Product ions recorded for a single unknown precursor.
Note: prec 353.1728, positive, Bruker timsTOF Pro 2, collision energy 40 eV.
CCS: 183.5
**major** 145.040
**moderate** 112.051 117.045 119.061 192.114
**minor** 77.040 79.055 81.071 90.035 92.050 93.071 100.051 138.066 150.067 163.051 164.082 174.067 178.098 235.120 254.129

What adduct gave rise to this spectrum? [M+H]+
Neutral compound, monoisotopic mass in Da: 352.1648
Assign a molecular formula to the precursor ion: C18H21N6O2+
Assign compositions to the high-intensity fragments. 192.114 C10H14N3O+; 145.040 C8H5N2O+; 119.061 C7H7N2+; 117.045 C7H5N2+; 112.051 C4H6N3O+
Which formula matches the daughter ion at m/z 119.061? C7H7N2+
Loss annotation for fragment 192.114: C8H7N3O
What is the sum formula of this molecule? C18H20N6O2
Sum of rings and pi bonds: 12
Substructures: amide; pyridine; pyrrolidine; imidazole
Proposed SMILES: C1(C2CCN(C(=O)c3ncc4ccccn34)C2c2n[nH]c(=O)n2C)CC1
